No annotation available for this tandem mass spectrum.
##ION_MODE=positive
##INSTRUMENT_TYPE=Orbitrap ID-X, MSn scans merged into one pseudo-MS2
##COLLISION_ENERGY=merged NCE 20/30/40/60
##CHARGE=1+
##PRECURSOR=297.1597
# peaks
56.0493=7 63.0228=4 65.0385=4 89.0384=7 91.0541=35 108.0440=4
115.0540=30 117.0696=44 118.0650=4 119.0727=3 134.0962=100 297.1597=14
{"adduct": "[M+H-H2O]+", "formula": "C18H22N2O3", "name": "1-(4-ethoxyphenyl)-3-(2-hydroxy-2-phenylpropyl)urea", "smiles": "CCOc1ccc(NC(=O)NCC(C)(O)c2ccccc2)cc1"}
